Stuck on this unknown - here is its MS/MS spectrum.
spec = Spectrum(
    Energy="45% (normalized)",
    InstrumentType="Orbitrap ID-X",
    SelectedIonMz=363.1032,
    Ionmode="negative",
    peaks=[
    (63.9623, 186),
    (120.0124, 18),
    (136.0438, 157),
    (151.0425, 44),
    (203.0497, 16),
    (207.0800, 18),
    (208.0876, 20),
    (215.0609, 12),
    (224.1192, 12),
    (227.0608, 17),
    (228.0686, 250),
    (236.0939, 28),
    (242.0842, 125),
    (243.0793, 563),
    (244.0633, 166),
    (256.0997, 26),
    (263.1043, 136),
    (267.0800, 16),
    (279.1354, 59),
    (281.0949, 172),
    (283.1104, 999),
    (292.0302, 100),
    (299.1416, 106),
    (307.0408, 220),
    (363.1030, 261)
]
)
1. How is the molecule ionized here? [M-H]-
2. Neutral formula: C15H17FN6O2S
3. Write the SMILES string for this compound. CC(C)(C)NS(=O)(=O)c1cncc(-c2cc(F)c3nc(N)nn3c2)c1
